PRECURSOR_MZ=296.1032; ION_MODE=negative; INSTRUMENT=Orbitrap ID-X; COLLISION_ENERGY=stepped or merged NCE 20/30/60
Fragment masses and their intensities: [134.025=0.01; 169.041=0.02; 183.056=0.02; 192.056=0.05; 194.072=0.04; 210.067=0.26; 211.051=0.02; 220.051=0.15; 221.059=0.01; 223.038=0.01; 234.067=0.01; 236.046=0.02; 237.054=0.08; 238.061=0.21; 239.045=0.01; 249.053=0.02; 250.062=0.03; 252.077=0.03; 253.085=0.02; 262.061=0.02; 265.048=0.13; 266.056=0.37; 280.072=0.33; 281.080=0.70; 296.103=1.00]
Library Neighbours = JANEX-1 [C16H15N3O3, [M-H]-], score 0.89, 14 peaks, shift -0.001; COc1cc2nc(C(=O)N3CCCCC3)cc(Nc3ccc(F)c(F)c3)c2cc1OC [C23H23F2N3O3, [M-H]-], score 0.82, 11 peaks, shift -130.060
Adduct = [M-H]-
Neutral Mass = 297.1113
Candidate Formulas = C14H17F2N3S (-2.2 ppm), C16H15N3O3 (-2.9 ppm), C10H20ClN3O5 (+4.5 ppm); 15 CHNOPSFCl formulas within 5 ppm
Formula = C16H15N3O3
Fragments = 281.080 C15H11N3O3-, 280.072 C15H10N3O3-, 266.056 C14H8N3O3-
Rdbe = 11
Name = whi-p180
Smiles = COc1cc2ncnc(Nc3cccc(O)c3)c2cc1OC
